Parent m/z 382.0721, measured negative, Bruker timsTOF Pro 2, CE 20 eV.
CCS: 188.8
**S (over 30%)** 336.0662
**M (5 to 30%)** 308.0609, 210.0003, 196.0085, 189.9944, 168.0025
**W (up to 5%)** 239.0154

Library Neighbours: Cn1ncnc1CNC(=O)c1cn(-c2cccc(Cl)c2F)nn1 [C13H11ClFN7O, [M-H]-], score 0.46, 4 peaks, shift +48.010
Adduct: [M+HCOO]-
Neutral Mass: 337.0742
Candidate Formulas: C14H13ClFN5O2 (-0.8 ppm), C9H16ClF4N5S (-3.6 ppm), C9H15F4N3O4S (+5.8 ppm), C12H12ClF4N5 (+6.4 ppm), C8H20ClN3O7S (+8.5 ppm); 93 CHNOPSFCl formulas within 10 ppm
Formula: C14H13ClFN5O2
Neutral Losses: CH2O2 (formic acid from the adduct) to 336.0662
Smiles: N1(C)CC(NC(=O)c2cn(-c3cccc(Cl)c3F)nn2)CC1=O
Name: 1-(3-chloro-2-fluorophenyl)-N-(1-methyl-5-oxopyrrolidin-3-yl)-1H-1,2,3-triazole-4-carboxamide
